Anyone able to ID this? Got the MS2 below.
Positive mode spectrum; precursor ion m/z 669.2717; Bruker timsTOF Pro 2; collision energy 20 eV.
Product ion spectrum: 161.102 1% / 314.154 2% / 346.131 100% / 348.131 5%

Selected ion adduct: [2M+Na]+. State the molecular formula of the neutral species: C14H21N5O2S. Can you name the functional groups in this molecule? sulfonamide; pyrazole; pyrimidine. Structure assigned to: N-(4,6-dimethylpyrimidin-2-yl)-3,5-diethyl-1-methyl-1H-pyrazole-4-sulfonamide. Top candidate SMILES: CCc1nn(C)c(CC)c1S(=O)(=O)Nc1nc(C)cc(C)n1.
